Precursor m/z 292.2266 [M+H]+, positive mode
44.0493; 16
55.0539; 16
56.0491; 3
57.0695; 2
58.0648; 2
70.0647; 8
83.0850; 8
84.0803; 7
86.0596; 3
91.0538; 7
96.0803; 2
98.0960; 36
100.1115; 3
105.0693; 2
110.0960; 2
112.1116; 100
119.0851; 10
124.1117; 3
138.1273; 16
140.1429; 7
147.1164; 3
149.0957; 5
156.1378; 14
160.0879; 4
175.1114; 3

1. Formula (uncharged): C18H29NO2
2. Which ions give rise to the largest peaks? 156.1378 C9H18NO+, 138.1273 C9H16N+, 119.0851 C9H11+, 112.1116 C7H14N+, 98.0960 C6H12N+, 83.0850 C6H11+, 55.0539 C4H7+, 44.0493 C2H6N+
3. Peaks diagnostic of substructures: 84.0803 = tetrahydropyridinium (piperidine type)
4. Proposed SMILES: Cc1cc(C)c(C)c(OCC(O)CN2CCCCC2C)c1
5. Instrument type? Orbitrap ID-X
6. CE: NCE 60
